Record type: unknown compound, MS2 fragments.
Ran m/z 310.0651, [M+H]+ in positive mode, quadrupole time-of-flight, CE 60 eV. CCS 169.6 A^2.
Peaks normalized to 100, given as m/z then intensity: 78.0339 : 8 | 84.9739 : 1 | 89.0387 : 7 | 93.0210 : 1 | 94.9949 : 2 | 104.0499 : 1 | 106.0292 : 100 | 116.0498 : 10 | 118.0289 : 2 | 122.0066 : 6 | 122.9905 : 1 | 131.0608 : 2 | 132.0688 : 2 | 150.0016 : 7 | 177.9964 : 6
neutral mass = 309.0572
formula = C16H11N3O2S
rdbe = 13
smiles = c1(NC(=O)c2csc(-c3ccco3)n2)cccc2[nH]ccc12
